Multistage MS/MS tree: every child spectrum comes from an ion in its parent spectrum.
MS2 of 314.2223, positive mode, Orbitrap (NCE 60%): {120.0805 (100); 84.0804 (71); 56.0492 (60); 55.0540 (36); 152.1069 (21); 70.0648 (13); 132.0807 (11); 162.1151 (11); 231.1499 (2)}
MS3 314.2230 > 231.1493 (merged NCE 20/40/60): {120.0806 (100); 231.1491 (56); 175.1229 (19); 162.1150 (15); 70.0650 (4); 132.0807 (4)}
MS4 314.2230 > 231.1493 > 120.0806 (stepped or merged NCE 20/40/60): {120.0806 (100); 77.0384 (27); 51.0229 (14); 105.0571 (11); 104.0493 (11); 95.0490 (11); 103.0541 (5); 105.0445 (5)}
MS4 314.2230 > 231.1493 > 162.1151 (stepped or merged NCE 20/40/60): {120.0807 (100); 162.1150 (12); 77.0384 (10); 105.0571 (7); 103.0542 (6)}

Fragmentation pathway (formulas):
C19H28N3O+ -(C5H9N)-> C14H19N2O+ -(C6H9NO)-> C8H10N+
C19H28N3O+ -(C5H9N)-> C14H19N2O+ -(C4H5O)-> C10H14N2+
Adduct: [M+H]+
Formula: C19H27N3O
Smiles: C(#CCN1CCN(c2ccccc2)CC1)COC1CCNCC1
